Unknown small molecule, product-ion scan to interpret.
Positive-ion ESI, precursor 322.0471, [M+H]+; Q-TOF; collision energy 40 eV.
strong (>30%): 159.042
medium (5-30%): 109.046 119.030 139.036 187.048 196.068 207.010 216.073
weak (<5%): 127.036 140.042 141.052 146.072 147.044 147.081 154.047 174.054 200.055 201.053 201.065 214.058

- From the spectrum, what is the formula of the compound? C11H10F3N3O3S
- Annotated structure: Cc1nc(NS(=O)(=O)c2ccc(C)c(C(F)(F)F)c2)no1
- Library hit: 4-methyl-N-(5-methyl-1,2,4-oxadiazol-3-yl)-3-(trifluoromethyl)benzene-1-sulfonamide
